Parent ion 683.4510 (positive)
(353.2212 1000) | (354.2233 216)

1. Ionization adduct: [2M+Na]+
2. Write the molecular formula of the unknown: C20H30N2O2
3. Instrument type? Bruker timsTOF Pro 2
4. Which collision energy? stepped 20/40/60 eV
5. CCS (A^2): 255.9
